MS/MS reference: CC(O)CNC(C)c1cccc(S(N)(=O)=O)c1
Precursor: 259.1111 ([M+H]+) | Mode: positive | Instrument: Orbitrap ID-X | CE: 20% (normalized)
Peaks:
strong (>30%): 76.076 [C3H10NO+] 184.043 [C8H10NO2S+]
medium (5-30%): 58.065 [C3H8N+] 259.111 [C11H19N2O3S+]
